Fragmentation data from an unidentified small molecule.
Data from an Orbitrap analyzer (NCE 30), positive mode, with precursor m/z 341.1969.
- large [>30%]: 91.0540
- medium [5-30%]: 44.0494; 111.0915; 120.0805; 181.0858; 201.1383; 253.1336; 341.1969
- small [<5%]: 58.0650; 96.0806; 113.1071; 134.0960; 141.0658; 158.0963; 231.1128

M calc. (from [M+H]+): 341.1969 - 1.0073 = 340.1896 Da
With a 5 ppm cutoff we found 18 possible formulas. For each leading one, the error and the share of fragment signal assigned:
C19H24N4O2 -0.9 ppm, 97%
C14H25ClN8 +1.6 ppm, 92%
C12H21FN10O +3.6 ppm, 92%
C16H25FN4O3 -4.2 ppm, 94%
Candidate C19H24N4O2 preferred (-0.9 ppm, RDBE 10); candidates such as C16H25FN4O3 achieve the same coverage only with more heteroatom kinds.
Key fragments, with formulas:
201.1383 C13H17N2+, loss of C6H8N2O2
141.0658 C6H9N2O2+, loss of C13H16N2
134.0960 C9H12N+, loss of C10H13N3O2
120.0805 C8H10N+, loss of C11H15N3O2
111.0915 C6H11N2+, loss of C13H14N2O2
91.0540 C7H7+, loss of C12H18N4O2; benzyl/tropylium
44.0494 C2H6N+, loss of C17H19N3O2
Substructures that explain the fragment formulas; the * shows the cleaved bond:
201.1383 *N1CC2CN(Cc3ccccc3)CC2C1
141.0658 *c1cc(=O)n(C)c(=O)n1C
134.0960 *CN(C*)Cc1ccccc1
111.0915 *N1CC2CN(*)CC2C1
The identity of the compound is Cn1c(N2CC3CN(Cc4ccccc4)CC3C2)cc(=O)n(C)c1=O, formula C19H24N4O2.
